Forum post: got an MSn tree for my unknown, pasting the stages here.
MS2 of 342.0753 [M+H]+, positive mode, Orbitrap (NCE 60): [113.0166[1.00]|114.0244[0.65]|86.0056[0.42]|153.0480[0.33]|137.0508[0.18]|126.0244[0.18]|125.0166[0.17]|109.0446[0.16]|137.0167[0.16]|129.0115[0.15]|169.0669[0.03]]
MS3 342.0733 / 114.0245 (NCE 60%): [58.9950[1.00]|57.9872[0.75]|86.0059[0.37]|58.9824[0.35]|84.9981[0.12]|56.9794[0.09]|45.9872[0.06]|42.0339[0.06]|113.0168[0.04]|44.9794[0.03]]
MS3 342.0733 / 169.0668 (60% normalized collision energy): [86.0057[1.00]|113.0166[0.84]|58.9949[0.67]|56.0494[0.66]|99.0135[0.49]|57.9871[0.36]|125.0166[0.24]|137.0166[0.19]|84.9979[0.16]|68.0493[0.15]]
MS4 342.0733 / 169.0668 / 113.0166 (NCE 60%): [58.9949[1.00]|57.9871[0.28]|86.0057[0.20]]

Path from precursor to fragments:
C14H17FN3O2S2+, minus C10H11FNO2S gives C4H6N2S+
C14H17FN3O2S2+, minus C7H6FO2S gives C7H11N3S+, minus C3H6N gives C4H5N2S+
Q: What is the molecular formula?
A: C14H16FN3O2S2
Q: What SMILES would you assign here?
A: Cc1cc(S(=O)(=O)NC2CCN(c3nccs3)C2)ccc1F
